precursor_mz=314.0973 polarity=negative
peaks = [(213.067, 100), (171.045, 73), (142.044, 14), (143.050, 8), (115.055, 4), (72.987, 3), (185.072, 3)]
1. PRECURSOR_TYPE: [M-H]-
2. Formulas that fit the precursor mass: C16H14F5N (-0.2 ppm), C16H17N3O2S (+1.4 ppm), C13H18FN3O3S (-2.3 ppm), C14H22NO3PS (-3.9 ppm), C11H18ClN7S (+4.1 ppm); 47 CHNOPSFCl formulas within 10 ppm
3. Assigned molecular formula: C16H17N3O2S
4. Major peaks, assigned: 171.045 C11H7O2-; 143.050 C10H7O-; 142.044 C5H8N3S-
5. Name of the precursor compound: 2-(5-methyl-1-benzofuran-3-yl)-N-[5-(propan-2-yl)-1,3,4-thiadiazol-2-yl]acetamide
6. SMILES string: Cc1ccc2occ(CC(=O)Nc3nnc(C(C)C)s3)c2c1
7. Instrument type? Bruker timsTOF Pro 2
8. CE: 40 eV
9. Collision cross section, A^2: 181.1
